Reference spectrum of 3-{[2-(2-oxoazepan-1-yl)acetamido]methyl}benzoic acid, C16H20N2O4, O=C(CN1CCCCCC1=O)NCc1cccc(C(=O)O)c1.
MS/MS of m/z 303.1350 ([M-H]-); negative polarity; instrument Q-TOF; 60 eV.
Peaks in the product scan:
Ion m/z = 163.0869; 83.0244; 95.0486; 77.0378; 112.0770; 84.0450; 116.0510; 146.0626; 97.0387
INTENSITY = 999; 762; 594; 551; 470; 359; 339; 319; 149
assignment = C9H11N2O-; C3H3N2O-; -; -; C6H10NO-; C4H6NO-; C8H6N-; C9H8NO-; -
Collision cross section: 181.0
